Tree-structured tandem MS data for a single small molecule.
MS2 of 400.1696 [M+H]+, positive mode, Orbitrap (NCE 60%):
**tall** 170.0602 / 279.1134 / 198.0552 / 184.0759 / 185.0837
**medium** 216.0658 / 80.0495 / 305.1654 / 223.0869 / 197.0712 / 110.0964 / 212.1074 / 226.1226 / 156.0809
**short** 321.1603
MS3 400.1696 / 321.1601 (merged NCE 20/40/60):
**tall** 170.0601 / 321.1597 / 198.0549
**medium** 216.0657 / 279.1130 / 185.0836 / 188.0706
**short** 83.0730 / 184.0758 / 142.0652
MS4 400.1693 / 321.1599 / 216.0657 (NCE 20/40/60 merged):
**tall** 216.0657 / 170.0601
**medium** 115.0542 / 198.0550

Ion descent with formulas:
C21H26N3O3S+, minus CH5NOS gives C20H21N2O2+
What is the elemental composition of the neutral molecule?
C21H25N3O3S
Structural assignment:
C1C2(CCCN2C(=O)c2cccc(Oc3ccccn3)c2)CCCS1(=O)=NC
